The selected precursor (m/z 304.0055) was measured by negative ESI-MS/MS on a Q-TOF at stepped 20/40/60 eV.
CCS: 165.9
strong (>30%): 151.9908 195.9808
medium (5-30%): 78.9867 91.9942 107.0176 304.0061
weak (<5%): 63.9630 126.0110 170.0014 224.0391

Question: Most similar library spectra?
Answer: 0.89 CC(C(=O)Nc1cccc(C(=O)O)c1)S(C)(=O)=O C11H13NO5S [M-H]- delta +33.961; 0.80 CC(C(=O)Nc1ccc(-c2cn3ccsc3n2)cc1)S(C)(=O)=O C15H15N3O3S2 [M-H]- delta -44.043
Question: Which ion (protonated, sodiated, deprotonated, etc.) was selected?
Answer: [M-H]-
Question: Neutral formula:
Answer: C11H12ClNO5S
Question: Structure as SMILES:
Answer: CC(C(=O)Nc1cc(Cl)cc(C(=O)O)c1)S(C)(=O)=O
